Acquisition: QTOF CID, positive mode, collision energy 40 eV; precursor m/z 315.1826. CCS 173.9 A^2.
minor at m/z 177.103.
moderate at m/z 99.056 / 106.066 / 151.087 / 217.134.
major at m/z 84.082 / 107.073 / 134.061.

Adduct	[M+H]+
Neutral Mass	314.1743
Formula	C17H22N4O2
Fragments	151.087 C8H11N2O+; 134.061 C8H8NO+; 107.073 C7H9N+; 106.066 C7H8N+; 84.082 C5H10N+
Groups	amide, pyridine, pyrazole
Smiles	Cc1ncccc1CC(=O)NC1CCCC1Oc1cnn(C)c1
Name	N-[(1S,2R)-2-[(1-methyl-1H-pyrazol-4-yl)oxy]cyclopentyl]-2-(2-methylpyridin-3-yl)acetamide
